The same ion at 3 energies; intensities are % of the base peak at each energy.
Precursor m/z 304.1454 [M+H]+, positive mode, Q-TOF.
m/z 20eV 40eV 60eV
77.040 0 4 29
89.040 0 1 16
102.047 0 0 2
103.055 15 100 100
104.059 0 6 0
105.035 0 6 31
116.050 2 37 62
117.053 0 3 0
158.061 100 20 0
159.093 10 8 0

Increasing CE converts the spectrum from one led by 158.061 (C10H8NO+) to one led by 103.055 (C8H7+).
1. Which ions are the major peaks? 158.061 C10H8NO+; 116.050 C8H6N+; 103.055 C8H7+; 89.040 C7H5+; 77.040 C6H5+
2. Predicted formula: C19H17N3O
3. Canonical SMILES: CN(Cc1ccc(C#N)cc1)Cc1ncc(-c2ccccc2)o1
